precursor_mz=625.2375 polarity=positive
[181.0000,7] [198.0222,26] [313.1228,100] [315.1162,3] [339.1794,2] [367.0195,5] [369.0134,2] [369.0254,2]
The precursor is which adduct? [2M+H]+
Which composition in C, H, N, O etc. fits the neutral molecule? C14H20N2O4S
Which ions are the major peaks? 198.0222 C8H8NO3S+
Elucidated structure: CCOC1CC(NC(=O)c2cc(C)ccc2S(N)(=O)=O)C1
Which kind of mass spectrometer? Bruker timsTOF Pro 2
Collision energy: stepped 20/40/60 eV
CCS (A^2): 237.7
